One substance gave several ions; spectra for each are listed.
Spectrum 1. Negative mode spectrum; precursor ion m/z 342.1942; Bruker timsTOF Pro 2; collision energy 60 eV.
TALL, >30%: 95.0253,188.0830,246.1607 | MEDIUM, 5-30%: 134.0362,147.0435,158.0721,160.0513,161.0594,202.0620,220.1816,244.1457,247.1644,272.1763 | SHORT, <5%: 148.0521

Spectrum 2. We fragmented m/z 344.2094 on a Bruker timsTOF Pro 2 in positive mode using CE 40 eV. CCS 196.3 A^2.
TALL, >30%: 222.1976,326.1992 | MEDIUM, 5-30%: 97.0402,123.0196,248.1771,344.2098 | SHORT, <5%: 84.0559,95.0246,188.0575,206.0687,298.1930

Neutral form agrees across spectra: 343.2015 from 342.1942 as [M-H]-; 343.2021 from 344.2094 as [M+H]+.
Provide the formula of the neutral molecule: C18H25N5O2. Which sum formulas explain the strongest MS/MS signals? from the [M-H]- precursor, 246.1607 C14H20N3O-, 220.1816 C13H22N3-, 188.0830 C10H10N3O-, 134.0362 C6H4N3O-, 95.0253 C4H3N2O-. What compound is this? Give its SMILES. CC(C)(C)C1CCC(c2cc(NC(=O)c3ccc(=O)[nH]n3)[nH]n2)CC1.
